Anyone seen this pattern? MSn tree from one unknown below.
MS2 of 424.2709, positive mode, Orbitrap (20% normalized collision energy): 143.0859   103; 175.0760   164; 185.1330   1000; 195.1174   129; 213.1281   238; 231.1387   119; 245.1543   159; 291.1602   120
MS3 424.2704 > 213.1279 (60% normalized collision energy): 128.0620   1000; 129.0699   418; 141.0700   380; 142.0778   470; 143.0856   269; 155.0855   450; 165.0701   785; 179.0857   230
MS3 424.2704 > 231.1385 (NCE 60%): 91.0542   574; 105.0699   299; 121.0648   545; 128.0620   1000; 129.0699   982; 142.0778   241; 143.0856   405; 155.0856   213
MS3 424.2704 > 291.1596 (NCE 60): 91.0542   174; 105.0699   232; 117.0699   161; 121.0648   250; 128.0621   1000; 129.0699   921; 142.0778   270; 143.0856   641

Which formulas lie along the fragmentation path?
C23H38NO6+ -(C8H21NO5)-> C15H17O+
C23H38NO6+ -(C8H19NO4)-> C15H19O2+
C23H38NO6+ -(C6H15NO2)-> C17H23O4+
ADDUCT: [M+NH4]+
FORMULA: C23H34O6
SMILES: C1(=O)OC2CC(C)=C(C(C)CCCOC(C)=O)C(OC(=O)CC(C)CC)C2C1=C
